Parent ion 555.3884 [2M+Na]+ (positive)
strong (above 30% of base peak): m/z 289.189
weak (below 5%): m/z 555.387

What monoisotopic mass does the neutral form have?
266.1994
Formula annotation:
C15H26N2O2
Annotate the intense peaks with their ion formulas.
289.189 C15H26N2NaO2+
Instrument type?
Bruker timsTOF Pro 2
Collision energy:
20 eV
Collision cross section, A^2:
243.9
